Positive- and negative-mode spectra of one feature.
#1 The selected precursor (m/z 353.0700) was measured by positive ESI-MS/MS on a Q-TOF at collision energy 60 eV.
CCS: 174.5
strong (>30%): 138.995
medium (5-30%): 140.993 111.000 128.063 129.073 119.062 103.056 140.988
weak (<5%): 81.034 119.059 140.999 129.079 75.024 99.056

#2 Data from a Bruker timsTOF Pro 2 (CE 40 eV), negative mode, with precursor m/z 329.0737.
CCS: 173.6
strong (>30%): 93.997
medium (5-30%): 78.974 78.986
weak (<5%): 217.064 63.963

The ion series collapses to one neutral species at 330.0808 from 353.0700 as [M+Na]+; 330.0810 from 329.0737 as [M-H]-.
Formula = C14H19ClN2O3S
Fragments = from the [M+Na]+ precursor, 140.999 C4H6NaO2S+, 138.995 C7H4ClO+, 111.000 C6H4Cl+, 81.034 C5H5O+, 75.024 C6H3+
Smiles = CS(=O)(=O)NCC1CCCCN1C(=O)c1ccccc1Cl
